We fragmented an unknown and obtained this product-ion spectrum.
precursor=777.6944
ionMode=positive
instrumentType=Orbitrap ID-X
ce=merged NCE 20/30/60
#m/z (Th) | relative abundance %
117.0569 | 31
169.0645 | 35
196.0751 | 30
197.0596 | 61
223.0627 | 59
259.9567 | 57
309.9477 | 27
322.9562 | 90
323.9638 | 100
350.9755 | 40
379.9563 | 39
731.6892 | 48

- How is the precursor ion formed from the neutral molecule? [M+H]+
- Proposed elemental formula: C15H11I4NO4
- Top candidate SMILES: c1c(Oc2c(I)cc(CC(N)C(=O)O)cc2I)cc(I)c(O)c1I
- Can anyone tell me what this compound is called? D-Thyroxine
